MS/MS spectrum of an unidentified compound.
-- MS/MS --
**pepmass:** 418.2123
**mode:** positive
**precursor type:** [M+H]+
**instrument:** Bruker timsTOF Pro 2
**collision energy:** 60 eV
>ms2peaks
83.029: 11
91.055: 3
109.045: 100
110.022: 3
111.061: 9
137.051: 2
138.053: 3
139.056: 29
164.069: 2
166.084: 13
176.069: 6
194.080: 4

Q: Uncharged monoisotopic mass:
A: 417.2039
Q: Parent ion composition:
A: C20H28F4N3O2+
Q: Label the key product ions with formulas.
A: 166.084 C7H11F3N+; 109.045 C7H6F+; 83.029 C5H4F+
Q: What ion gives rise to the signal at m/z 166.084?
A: C7H11F3N+
Q: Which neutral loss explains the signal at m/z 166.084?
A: C13H17FN2O2
Q: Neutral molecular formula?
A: C20H27F4N3O2
Q: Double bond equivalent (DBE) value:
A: 7
Q: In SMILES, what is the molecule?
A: COc1ccc(F)cc1CN1CCN(C(=O)C2CCN(CC(F)(F)F)CC2)CC1
